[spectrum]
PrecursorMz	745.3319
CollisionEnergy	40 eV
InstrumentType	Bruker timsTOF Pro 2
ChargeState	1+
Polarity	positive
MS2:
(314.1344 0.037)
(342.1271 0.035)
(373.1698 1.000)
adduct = [2M+H]+
formula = C19H24N4O2S
fragments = 342.1271 C18H20N3O2S+
smiles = C=C(C)CCN(CC(=O)NC)C(=O)c1cccc(-n2ccnc2SC)c1
